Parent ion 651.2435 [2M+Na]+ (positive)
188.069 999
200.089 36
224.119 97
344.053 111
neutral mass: 314.1267
formula: C17H18N2O4
groups: carboxylic acid; amide; pyridine; furan
smiles: CC(C)c1cccc(C(=O)N2CCc3occc3C2C(=O)O)n1
name: 5-[6-(propan-2-yl)pyridine-2-carbonyl]-4H,5H,6H,7H-furo[3,2-c]pyridine-4-carboxylic acid
instrument: Bruker timsTOF Pro 2
collision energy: 60 eV
ccs: 242.4
